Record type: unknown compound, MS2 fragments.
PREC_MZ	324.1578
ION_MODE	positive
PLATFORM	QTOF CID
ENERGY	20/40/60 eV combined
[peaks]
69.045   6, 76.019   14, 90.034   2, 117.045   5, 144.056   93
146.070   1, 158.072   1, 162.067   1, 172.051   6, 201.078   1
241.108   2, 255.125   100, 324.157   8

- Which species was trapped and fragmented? [M+H]+
- Provide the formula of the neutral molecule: C16H17N7O
- Putative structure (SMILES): O=C(c1cc(-n2cccn2)ccn1)N1CCCC1Cn1ccnn1
